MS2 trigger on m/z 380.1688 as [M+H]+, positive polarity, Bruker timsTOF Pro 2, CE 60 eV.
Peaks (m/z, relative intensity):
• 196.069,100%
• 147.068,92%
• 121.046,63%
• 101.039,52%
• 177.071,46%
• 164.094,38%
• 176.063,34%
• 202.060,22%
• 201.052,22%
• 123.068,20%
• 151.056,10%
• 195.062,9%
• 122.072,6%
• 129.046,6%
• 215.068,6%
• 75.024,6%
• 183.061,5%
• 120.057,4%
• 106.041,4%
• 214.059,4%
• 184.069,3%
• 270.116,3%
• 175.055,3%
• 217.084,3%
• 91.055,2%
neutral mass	379.1609
formula	C21H19F2N5
rdbe	14
smiles	Cc1nc(NC(Cc2cccc(F)c2)c2cccc(F)c2)c2cnn(C)c2n1
